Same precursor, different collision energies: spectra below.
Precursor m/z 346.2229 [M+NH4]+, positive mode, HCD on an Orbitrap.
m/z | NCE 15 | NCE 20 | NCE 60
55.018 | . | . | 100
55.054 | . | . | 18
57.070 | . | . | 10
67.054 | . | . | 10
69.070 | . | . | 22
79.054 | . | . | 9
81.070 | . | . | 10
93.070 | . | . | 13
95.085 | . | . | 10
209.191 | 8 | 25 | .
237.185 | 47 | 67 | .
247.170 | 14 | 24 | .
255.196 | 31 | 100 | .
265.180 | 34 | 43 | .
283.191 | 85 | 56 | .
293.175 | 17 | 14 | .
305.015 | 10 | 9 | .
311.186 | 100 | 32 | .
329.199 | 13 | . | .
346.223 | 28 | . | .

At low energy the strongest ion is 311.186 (C17H27O5+), but at high energy 55.018 (C3H3O+) outgrows it.
Can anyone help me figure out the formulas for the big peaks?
311.186 C17H27O5+; 293.175 C17H25O4+; 283.191 C16H27O4+; 265.180 C16H25O3+; 255.196 C15H27O3+; 247.170 C16H23O2+; 237.185 C15H25O2+; 209.191 C14H25O+
Neutral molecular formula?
C17H28O6
Can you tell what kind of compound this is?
Organic acids and derivatives > Carboxylic acids and derivatives > Tricarboxylic acids and derivatives
Annotated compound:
Spiculisporic acid
Structure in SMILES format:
C1(=O)CCC(C(=O)O)(C(CCCCCCCCCC)C(=O)O)O1
